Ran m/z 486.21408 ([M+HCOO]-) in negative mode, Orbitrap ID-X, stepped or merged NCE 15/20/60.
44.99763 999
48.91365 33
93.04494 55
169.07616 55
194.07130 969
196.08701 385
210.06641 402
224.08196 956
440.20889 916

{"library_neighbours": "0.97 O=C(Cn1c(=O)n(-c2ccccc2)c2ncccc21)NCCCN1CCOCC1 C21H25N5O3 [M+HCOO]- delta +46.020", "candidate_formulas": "C26H27N5O2 (-1.4 ppm), C16H33FN5O6P (+1.4 ppm), C14H30F2N9O3P (-4.2 ppm); 51 CHNOPSFCl formulas within 5 ppm", "formula": "C26H27N5O2", "fragments": "440.20889 C26H26N5O2-, 224.08196 C13H10N3O-, 210.06641 C12H8N3O-", "neutral_losses": "CH2O2 (formic acid from the adduct) to 440.20889", "smiles": "O=C(Cn1c(=O)n(-c2ccccc2)c2ncccc21)NC1CCN(Cc2ccccc2)CC1", "name": "N-(1-BENZYLPIPERIDIN-4-YL)-2-{2-OXO-3-PHENYL-1H,2H,3H-IMIDAZO[4,5-B]PYRIDIN-1-YL}ACETAMIDE"}
